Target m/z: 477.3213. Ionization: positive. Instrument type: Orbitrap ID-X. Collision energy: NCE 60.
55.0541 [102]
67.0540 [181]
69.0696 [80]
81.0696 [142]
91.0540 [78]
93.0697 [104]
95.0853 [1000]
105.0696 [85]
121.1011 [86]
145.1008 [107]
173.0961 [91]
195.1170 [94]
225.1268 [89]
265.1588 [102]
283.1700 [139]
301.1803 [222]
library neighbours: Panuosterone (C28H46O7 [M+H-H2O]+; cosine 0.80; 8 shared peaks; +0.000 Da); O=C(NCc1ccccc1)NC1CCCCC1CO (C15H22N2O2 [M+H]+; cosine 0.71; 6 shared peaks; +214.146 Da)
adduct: [M+H-H2O]+
neutral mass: 494.3244
formula: C28H46O7
class: Bile acids, alcohols and derivatives
np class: Terpenoids > Steroids
name: Makisteron-A
smiles: CC(CC(O)C(C)(O)C1CCC2(O)C3=CC(=O)C4CC(O)C(O)CC4(C)C3CCC12C)C(C)(C)O
